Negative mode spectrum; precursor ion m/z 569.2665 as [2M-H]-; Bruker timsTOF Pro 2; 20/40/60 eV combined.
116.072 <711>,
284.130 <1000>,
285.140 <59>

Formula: C17H19NO3
Fragments: 284.130 C17H18NO3-, 116.072 C5H10NO2-
Name: (2S)-3-methyl-2-[2-(naphthalen-1-yl)acetamido]butanoic acid
Smiles: OC(=O)C(NC(=O)Cc1cccc2ccccc12)C(C)C
